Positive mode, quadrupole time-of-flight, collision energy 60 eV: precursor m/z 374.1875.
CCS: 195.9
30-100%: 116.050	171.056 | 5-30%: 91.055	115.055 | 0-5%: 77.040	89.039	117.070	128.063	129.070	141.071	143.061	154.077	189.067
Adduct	[M+H]+
Formula	C23H23N3O2
Smiles	O=C(c1cc(-c2ccccc2)[nH]n1)N1CC(c2ccccc2)C2COCCC21
